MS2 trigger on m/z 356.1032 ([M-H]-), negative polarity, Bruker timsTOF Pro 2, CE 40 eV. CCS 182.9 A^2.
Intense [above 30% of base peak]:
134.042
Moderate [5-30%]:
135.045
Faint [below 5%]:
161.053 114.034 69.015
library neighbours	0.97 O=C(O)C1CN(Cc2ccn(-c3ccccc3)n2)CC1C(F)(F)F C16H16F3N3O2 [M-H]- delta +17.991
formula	C16H15F4N3O2
precursor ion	C16H14F4N3O2-
rdbe	9
groups	carboxylic acid; tertiary amine; benzene ring; pyrrolidine; pyrazole; trifluoromethyl; aryl fluoride
smiles	O=C(O)C1CN(Cc2ccn(-c3ccc(F)cc3)n2)CC1C(F)(F)F
